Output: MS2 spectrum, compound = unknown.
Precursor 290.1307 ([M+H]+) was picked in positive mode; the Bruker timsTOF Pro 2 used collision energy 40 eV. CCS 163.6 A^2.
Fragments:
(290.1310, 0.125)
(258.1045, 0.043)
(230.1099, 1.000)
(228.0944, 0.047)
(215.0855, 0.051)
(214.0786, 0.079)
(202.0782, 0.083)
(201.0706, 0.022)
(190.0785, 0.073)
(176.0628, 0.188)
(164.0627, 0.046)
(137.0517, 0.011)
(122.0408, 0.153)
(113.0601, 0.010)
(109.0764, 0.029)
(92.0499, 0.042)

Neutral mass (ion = [M+H]+): 290.1307 - 1.0073 = 289.1234 Da.
formula_candidates=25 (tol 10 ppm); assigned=C15H16FN3O2; error=+2.7 ppm; rdbe=9
Main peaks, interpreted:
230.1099 C13H13FN3+, loss of C2H4O2
214.0786 C12H9FN3+, loss of C3H8O2
202.0782 C11H9FN3+, loss of C4H8O2
190.0785 C10H9FN3+, loss of C5H8O2
176.0628 C9H7FN3+, loss of C6H10O2
Cleavage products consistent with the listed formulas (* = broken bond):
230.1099 *C1CCc2nnc(-c3ccccc3F)n2CC1
214.0786 *CCc1nnc(-c2ccccc2F)n1CC*
It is methyl 3-(2-fluorophenyl)-5H,6H,7H,8H,9H-[1,2,4]triazolo[4,3-a]azepine-7-carboxylate, C15H16FN3O2; SMILES string COC(=O)C1CCc2nnc(-c3ccccc3F)n2CC1.
